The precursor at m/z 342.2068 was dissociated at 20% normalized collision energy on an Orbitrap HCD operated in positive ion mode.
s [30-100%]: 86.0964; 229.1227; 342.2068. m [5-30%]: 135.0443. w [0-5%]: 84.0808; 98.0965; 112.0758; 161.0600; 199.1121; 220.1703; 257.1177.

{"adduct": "[M+H]+", "neutral_mass": "341.1991", "precursor_ion": "C21H28NO3+", "formula": "C21H27NO3", "rdbe": "9", "smiles": "O=C(C=CCCCCC=Cc1ccc2c(c1)OCO2)N1CCCCC1", "name": "Pipernonaline", "main_family": "Piperaceae"}
